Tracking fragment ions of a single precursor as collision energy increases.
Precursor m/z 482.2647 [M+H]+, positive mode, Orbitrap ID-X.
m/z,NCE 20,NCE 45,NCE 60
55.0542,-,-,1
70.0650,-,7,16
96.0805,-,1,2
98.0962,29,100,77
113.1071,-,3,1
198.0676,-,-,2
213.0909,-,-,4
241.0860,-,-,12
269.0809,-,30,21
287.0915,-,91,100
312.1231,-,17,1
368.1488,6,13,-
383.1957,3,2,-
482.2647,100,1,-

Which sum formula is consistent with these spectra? C27H35N3O5. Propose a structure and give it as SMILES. CCC(=O)N1CCOc2c(cc(-c3cc(OC)cc(OC)c3)cc2C(=O)NC2CCCN(C)C2)C1.
